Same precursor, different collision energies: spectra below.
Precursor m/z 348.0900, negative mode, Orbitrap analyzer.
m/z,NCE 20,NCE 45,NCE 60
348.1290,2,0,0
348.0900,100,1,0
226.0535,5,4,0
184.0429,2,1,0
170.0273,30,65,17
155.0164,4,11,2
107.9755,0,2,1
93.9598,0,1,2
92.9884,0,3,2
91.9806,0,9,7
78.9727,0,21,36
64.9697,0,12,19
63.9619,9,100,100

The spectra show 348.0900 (C17H18NO5S-) as the strongest signal at low energy, with 63.9619 (O2S-) taking its place at high energy.
- Which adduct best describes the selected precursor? [M-H]-
- Which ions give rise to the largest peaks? 170.0273 C7H8NO2S-, 155.0164 C7H7O2S-, 78.9727 HNO2S-, 64.9697 HO2S-, 63.9619 O2S-
- Identify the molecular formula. C17H19NO5S
- Proposed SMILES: CC(O)(CNS(=O)(=O)Cc1ccccc1)c1ccc2c(c1)OCO2
